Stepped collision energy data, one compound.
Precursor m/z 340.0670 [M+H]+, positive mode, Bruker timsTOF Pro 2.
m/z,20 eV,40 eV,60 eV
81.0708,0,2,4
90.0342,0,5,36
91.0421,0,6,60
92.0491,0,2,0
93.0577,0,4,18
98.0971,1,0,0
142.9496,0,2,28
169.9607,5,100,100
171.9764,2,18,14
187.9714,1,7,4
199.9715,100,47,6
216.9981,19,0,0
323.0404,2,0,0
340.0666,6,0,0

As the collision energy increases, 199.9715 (C7H7BrNO+) gives way to 169.9607 (C6H5BrN+) as the dominant ion.
- Assign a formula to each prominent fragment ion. 216.9981 C7H10BrN2O+; 199.9715 C7H7BrNO+; 171.9764 C6H7BrN+; 169.9607 C6H5BrN+; 93.0577 C6H7N+; 91.0421 C6H5N+; 90.0342 C6H4N+
- Neutral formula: C14H18BrN3O2
- Assigned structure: COc1ncc(Br)cc1CNC(=O)NCC1CC=CC1
